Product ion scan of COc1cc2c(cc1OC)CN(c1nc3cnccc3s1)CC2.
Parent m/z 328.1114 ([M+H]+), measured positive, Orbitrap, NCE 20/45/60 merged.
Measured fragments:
strong (>30%): 328.111 [C17H18N3O2S+] 164.028 [C7H6N3S+]
medium (5-30%): 312.080 [C16H14N3O2S+]
weak (<5%): 313.088 [C16H15N3O2S+] 284.085 [C15H14N3OS+] 137.017 [C6H5N2S+]
